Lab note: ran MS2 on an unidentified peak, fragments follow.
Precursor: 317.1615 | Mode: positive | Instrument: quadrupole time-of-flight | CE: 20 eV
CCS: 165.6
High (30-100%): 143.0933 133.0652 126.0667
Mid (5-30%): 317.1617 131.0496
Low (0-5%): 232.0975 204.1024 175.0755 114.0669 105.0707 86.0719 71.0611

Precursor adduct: [M+H]+. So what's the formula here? C16H20N4O3. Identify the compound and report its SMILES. CN(C)c1noc(CNC(=O)CC2CCOc3ccccc32)n1.
